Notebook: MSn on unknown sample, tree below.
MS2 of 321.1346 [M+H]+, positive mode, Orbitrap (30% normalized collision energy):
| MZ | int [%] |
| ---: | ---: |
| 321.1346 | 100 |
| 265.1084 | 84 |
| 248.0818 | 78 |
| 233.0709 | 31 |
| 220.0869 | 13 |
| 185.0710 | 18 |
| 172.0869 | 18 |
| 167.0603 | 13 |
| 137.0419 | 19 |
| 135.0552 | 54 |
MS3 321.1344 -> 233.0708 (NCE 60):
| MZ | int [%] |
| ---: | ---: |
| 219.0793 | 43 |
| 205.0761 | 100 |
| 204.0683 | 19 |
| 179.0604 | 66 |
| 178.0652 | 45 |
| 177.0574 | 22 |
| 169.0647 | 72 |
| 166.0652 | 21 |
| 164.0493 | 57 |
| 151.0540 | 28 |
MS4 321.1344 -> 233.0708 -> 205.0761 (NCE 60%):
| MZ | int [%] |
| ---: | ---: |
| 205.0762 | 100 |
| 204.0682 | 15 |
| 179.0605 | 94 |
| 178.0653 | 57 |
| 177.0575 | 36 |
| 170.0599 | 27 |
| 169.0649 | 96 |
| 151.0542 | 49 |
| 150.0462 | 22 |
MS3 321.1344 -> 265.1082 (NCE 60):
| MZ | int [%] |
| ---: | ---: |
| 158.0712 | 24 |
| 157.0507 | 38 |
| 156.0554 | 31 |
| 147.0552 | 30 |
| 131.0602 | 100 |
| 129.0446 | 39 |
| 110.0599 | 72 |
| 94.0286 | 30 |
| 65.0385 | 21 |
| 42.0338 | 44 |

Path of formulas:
C18H17N4O2+ -(C3H8N2O)-> C15H9N2O+ -(CO)-> C14H9N2+
C18H17N4O2+ -(C3H4O)-> C15H13N4O+
1. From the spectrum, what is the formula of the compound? C18H16N4O2
2. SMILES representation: CCC(=O)N1N=C(c2ccco2)CC1c1ccc2nccnc2c1
